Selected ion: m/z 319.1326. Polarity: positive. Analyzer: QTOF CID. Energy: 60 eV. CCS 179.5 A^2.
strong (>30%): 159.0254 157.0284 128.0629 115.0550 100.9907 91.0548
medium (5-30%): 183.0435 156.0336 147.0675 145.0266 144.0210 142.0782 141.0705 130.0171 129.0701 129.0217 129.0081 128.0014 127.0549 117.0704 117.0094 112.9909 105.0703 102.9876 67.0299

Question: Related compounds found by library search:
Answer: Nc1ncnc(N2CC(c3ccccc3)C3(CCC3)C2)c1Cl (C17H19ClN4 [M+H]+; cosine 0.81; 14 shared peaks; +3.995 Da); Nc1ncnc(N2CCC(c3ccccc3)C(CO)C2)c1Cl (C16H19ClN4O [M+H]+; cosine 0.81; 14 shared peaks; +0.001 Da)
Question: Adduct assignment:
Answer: [M+H]+
Question: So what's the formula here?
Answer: C16H19ClN4O
Question: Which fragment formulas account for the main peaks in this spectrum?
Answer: 157.0284 C5H6ClN4+; 129.0701 C10H9+; 128.0629 C10H8+; 128.0014 C4H3ClN3+; 117.0704 C9H9+; 115.0550 C9H7+; 112.9909 C4H2ClN2+; 91.0548 C7H7+
Question: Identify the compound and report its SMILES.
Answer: Nc1ncnc(N2CCC(c3ccccc3CO)CC2)c1Cl
